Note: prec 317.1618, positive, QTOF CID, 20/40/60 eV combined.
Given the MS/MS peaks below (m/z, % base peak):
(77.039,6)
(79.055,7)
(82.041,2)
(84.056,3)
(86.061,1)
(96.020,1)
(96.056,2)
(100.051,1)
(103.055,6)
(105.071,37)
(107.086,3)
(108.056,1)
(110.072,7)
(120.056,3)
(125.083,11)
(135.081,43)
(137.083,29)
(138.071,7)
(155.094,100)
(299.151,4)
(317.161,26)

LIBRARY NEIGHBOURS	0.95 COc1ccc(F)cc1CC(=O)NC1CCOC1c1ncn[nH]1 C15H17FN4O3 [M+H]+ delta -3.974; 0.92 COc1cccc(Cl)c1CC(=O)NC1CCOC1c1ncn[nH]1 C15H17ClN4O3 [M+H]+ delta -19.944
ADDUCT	[M+H]+
FORMULA	C16H20N4O3
DIAGNOSTIC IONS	77.039 = phenyl
SMILES	COc1ccc(C)cc1CC(=O)NC1CCOC1c1ncn[nH]1
